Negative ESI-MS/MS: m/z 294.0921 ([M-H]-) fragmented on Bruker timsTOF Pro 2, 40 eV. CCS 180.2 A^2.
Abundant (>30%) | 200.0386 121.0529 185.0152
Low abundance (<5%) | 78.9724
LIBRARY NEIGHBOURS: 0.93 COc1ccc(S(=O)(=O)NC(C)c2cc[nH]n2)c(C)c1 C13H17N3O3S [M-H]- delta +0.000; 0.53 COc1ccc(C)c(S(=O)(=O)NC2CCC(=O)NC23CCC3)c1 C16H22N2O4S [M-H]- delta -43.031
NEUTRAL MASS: 295.0991
CANDIDATE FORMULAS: C13H17N3O3S (+1.1 ppm), C16H13F4N (+3.3 ppm), C11H22NO4PS (-4.5 ppm), C13H17F4NS (-8.2 ppm); 36 CHNOPSFCl formulas within 10 ppm
FORMULA: C13H17N3O3S
FRAGMENTS: 200.0386 C8H10NO3S-, 185.0152 C7H7NO3S-
RDBE: 7
SMILES: COc1ccc(S(=O)(=O)NC(C)c2ncc[nH]2)c(C)c1
